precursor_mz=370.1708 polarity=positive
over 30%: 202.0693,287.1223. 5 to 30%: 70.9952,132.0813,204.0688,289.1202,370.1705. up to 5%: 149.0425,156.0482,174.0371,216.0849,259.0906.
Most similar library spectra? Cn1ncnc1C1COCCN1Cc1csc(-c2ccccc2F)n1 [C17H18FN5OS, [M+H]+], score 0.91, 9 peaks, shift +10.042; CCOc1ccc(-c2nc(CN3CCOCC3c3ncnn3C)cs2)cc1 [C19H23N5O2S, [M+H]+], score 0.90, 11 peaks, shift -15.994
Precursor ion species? [M+H]+
What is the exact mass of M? 369.1623
Formula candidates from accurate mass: C19H23N5OS (+3.2 ppm), C17H33Cl2NOS (-6.7 ppm), C16H19N9O2 (-7.2 ppm), C9H24F4N7O2P (-8.1 ppm), C14H28ClN3O6 (-8.5 ppm); 65 CHNOPSFCl formulas within 10 ppm
Determine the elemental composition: C19H23N5OS
Detected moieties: tertiary amine, benzene ring, morpholine, thiazole
Deduced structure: CCc1ccc(-c2nc(CN3CCOCC3c3ncnn3C)cs2)cc1
Instrument: Bruker timsTOF Pro 2
CE: stepped 20/40/60 eV
Collision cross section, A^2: 188.3
